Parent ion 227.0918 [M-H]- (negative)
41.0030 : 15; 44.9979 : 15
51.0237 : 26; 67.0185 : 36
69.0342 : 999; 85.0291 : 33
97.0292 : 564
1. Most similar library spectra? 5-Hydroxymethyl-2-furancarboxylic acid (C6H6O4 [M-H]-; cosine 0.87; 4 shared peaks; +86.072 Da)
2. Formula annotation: C11H16O5
3. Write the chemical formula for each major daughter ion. 97.0292 C5H5O2-; 85.0291 C4H5O2-; 69.0342 C4H5O-; 67.0185 C4H3O-
4. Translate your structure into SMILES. C(=O)(O)C1=C(C)C(=O)OC1C(O)CCCC
5. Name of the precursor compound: Aspertamarinoic acid
6. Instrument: Orbitrap ID-X
7. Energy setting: 60% (normalized)
